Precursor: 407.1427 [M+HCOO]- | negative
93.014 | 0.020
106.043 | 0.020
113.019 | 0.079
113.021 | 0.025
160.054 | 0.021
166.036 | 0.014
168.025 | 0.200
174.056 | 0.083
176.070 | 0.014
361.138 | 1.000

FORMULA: C19H20F2N2O3
FRAGMENTS: 361.138 C19H19F2N2O3-; 174.056 C10H8NO2-
NEUTRAL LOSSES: CH2O2 (formic acid from the adduct) to 361.138
SMILES: COc1cc2c(cc1OC)CN(C(=O)NCc1cc(F)cc(F)c1)CC2
NAME: N-[(3,5-difluorophenyl)methyl]-6,7-dimethoxy-1,2,3,4-tetrahydroisoquinoline-2-carboxamide
INSTRUMENT: Bruker timsTOF Pro 2
COLLISION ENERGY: 20/40/60 eV combined
CCS: 195.8
